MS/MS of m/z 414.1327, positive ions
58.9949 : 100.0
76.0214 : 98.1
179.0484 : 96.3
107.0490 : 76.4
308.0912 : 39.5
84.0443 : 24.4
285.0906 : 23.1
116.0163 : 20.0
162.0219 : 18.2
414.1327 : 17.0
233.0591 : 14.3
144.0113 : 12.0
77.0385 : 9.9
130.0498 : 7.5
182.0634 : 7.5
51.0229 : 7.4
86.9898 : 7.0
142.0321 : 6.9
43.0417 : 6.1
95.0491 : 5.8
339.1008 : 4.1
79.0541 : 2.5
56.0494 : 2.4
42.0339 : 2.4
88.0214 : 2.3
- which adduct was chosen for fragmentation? [M+H]+
- Monoisotopic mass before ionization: 413.1257
- Formulas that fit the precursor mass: C17H23N3O7S (-0.6 ppm), C14H25Cl2F4N3O2 (-1.4 ppm), C15H23ClF3N5OS (-2.3 ppm), C12H26F3N3O5S2 (-2.8 ppm), C14H28F4NO2PS2 (+4.6 ppm); 88 CHNOPSFCl formulas within 5 ppm
- What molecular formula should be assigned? C17H23N3O7S
- Annotate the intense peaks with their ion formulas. 179.0484 C5H11N2O3S+, 107.0490 C7H7O+, 58.9949 C2H3S+
- Any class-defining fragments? 107.0490 = hydroxybenzyl; 77.0385 = phenyl
- Class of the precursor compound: Carboxylic acids and derivatives
- Molecular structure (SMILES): NC(CCC(=O)NC(CSCc1ccc(O)cc1)C(=O)NCC(=O)O)C(=O)O
- What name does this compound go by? S-(4-Hydroxybenzyl)glutathione
- Instrument: Orbitrap ID-X, MSn scans merged into one pseudo-MS2
- Which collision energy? stepped or merged NCE 15/20/40/60
